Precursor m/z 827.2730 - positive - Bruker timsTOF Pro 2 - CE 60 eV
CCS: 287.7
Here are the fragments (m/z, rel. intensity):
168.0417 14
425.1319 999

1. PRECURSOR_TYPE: [2M+Na]+
2. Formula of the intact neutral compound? C19H17F3N6O
3. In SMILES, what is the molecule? O=C(c1cn(-c2ccccc2)nn1)N1CCN(c2ccc(C(F)(F)F)cn2)CC1
